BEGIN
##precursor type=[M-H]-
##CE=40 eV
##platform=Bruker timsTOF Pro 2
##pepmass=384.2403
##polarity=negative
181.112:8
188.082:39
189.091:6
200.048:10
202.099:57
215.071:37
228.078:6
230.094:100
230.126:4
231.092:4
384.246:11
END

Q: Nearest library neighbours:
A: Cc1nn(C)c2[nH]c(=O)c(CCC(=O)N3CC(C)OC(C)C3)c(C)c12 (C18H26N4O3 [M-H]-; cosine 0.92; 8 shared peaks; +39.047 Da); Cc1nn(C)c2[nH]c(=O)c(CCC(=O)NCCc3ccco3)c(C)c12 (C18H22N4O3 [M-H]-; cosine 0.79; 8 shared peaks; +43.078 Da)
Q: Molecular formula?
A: C21H31N5O2
Q: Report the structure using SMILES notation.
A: Cc1nn(C)c2[nH]c(=O)c(CCC(=O)N3CCC(CN4CCCC4)C3)c(C)c12
